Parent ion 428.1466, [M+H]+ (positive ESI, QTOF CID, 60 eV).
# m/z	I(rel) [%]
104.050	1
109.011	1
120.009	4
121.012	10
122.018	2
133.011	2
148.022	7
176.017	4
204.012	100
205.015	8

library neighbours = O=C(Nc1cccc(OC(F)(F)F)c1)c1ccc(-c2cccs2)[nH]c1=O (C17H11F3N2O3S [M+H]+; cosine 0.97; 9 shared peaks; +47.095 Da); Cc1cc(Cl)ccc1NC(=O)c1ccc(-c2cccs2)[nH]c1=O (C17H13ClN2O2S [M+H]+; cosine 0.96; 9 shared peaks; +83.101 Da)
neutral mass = 427.1388
formula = C22H25N3O2S2
fragments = 204.012 C10H6NO2S+; 176.017 C9H6NOS+; 148.022 C8H6NS+; 121.012 C7H5S+; 120.009 C6H2NO2+
smiles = CC1CCN(C(CNC(=O)c2ccc(-c3cccs3)[nH]c2=O)c2cccs2)CC1
